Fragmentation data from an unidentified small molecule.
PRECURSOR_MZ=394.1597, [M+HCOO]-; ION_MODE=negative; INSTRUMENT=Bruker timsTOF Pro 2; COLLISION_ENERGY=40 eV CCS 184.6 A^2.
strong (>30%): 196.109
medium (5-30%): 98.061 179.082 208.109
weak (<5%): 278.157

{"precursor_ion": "C16H23F3N3O5-", "fragments": "208.109 C10H14N3O2-; 196.109 C9H14N3O2-; 179.082 C9H11N2O2-; 98.061 C5H8NO-", "formula": "C15H22F3N3O3", "smiles": "N(CCCc1c(C)noc1C)C(=O)N1CCC(O)(C(F)(F)F)CC1"}
